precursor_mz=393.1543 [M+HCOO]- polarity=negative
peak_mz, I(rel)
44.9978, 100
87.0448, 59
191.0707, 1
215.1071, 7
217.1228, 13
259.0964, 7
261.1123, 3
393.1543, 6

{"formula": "C19H24O6", "fragments": "217.1228 C14H17O2-, 87.0448 C4H7O2-, 44.9978 CHO2-", "np_class": "Terpenoids; Sesquiterpenoids; Germacrane sesquiterpenoids", "name": "tagitinin C", "smiles": "OC1(C)C=CC(=O)C(C)=CC2OC(=O)C(=C)C2C(OC(=O)C(C)C)C1", "main_family": "Asteraceae", "instrument": "Orbitrap ID-X", "collision_energy": "NCE 15"}
